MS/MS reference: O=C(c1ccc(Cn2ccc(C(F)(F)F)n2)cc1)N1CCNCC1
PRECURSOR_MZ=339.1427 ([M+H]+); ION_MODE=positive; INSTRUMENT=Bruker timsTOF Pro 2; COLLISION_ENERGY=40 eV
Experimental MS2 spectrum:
mz,intensity,formula
77.039,4,C6H5+
89.039,24,C7H5+
105.034,21,C7H5O+
147.016,12,C5H2F3N2+
155.061,8,C10H7N2+
205.057,22,C11H7F2N2+
225.064,51,C11H8F3N2+
253.059,100,C12H8F3N2O+
